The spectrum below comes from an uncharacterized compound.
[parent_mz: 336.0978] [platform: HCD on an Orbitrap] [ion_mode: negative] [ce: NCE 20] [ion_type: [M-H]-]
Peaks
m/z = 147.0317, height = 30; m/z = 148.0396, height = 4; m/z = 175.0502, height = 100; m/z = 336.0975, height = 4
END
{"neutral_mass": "337.1063", "precursor_ion": "C18H14N3O4-", "fragments": "175.0502 C9H7N2O2-; 148.0396 C8H6NO2-; 147.0317 C8H5NO2-", "formula": "C18H15N3O4", "smiles": "CC(=O)c1cccc(NC(=O)Cn2nc(-c3ccco3)ccc2=O)c1"}
